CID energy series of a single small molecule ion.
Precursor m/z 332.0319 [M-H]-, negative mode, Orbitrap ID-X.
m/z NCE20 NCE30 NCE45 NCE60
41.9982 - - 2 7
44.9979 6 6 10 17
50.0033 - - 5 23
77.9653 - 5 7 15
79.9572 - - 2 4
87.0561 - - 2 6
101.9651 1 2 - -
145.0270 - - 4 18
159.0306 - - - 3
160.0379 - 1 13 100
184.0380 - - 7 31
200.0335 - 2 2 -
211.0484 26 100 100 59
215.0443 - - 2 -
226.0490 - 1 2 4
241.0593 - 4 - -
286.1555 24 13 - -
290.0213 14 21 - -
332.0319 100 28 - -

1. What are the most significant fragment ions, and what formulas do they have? 290.0213 C10H7F3N3O2S-, 211.0484 C10H6F3N2-, 145.0270 C7H4F3-, 77.9653 NO2S-, 50.0033 C3N-
2. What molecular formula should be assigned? C12H10F3N3O3S
3. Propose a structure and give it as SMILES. CC(=O)NS(=O)(=O)c1cnn(-c2cccc(C(F)(F)F)c2)c1
